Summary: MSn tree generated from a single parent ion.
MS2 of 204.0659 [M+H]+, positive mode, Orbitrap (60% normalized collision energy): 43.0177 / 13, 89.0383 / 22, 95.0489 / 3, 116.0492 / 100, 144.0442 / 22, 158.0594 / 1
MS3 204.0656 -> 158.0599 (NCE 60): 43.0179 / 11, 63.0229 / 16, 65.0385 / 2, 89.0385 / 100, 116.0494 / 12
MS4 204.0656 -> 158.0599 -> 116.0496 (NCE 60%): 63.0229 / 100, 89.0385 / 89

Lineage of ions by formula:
C11H10NO3+ -(CH2O2)-> C10H8NO+ -(C2H2O)-> C8H6N+
{"formula": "C11H9NO3", "smiles": "Cc1oc(-c2ccccc2)nc1C(=O)O"}
